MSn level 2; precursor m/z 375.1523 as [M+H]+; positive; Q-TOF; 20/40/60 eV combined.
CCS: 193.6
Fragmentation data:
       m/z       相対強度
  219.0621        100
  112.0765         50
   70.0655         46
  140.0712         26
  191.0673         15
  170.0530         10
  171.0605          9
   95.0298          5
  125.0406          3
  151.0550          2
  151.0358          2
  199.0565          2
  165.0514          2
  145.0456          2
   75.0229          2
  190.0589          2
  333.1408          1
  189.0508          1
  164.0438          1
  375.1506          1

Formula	C20H20F2N2O3
Smiles	c1cccc(Oc2ccc(CNC(=O)C3CCCN3C(C)=O)cc2F)c1F
